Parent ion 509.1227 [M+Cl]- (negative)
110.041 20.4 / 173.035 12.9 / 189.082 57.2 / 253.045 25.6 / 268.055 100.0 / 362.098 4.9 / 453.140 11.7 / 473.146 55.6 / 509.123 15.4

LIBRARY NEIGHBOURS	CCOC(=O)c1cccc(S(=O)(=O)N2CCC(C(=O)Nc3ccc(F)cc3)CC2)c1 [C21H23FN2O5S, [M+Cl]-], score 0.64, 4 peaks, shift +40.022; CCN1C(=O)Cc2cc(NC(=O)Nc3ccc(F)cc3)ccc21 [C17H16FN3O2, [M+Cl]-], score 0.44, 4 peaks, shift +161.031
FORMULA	C23H24F2N4O3S
SMILES	c1ccc(NC(=O)C2CCN(S(=O)(=O)c3c(C)nn(-c4ccc(F)cc4)c3C)CC2)c(F)c1
NAME	N-(2-fluorophenyl)-1-{[1-(4-fluorophenyl)-3,5-dimethyl-1H-pyrazol-4-yl]sulfonyl}piperidine-4-carboxamide
INSTRUMENT	Orbitrap ID-X, MSn scans merged into one pseudo-MS2
COLLISION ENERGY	stepped or merged NCE 15/20/40/60
